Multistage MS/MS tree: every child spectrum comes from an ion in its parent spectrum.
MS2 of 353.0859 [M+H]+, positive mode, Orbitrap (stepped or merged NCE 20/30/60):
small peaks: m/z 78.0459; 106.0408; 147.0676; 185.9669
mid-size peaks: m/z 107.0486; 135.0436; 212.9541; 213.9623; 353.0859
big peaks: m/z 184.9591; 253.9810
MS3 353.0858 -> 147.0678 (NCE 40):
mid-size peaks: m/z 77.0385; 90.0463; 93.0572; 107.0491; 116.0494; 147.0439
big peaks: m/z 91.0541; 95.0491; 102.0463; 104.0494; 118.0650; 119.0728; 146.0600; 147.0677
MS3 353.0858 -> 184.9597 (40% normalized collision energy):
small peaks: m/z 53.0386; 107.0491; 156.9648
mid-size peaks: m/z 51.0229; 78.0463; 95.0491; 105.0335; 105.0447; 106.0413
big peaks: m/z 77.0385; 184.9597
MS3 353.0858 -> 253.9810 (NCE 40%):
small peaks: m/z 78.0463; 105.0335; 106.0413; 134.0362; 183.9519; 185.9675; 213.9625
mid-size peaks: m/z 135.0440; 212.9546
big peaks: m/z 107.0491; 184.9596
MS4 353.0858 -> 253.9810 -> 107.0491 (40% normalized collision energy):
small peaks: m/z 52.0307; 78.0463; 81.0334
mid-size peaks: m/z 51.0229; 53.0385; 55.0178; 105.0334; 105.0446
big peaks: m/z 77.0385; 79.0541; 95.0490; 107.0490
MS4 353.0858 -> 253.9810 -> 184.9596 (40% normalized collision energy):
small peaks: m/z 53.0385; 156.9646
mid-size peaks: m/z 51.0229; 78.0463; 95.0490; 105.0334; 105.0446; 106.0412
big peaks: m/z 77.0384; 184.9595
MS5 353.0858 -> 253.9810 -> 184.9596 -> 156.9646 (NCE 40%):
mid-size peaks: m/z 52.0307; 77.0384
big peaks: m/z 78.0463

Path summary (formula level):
C16H22BrN2O2+ -(C7H13BrNO)-> C9H9NO+
C16H22BrN2O2+ -(C9H16N2O)-> C7H6BrO+
C16H22BrN2O2+ -(C6H13N)-> C10H9BrNO2+ -(C3H3NO)-> C7H6BrO+ -(CO)-> C6H6Br+
1. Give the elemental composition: C16H21BrN2O2
2. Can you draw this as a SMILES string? COc1cc(CNC2CCCCC2)cc(Br)c1OCC#N
